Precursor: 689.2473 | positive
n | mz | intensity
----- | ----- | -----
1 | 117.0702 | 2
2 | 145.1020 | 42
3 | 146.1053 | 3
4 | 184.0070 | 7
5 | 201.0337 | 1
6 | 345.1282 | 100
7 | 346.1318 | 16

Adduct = [2M+H]+
Neutral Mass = 344.1195
Formula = C18H20N2O3S
Fragments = 184.0070 C7H6NO3S+; 145.1020 C11H13+
Smiles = NS(=O)(=O)c1cccc(C(=O)NCC2CCCc3ccccc32)c1
Name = 3-sulfamoyl-N-[(1,2,3,4-tetrahydronaphthalen-1-yl)methyl]benzamide
Instrument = Bruker timsTOF Pro 2
Collision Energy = 20/40/60 eV combined
Ccs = 255.9
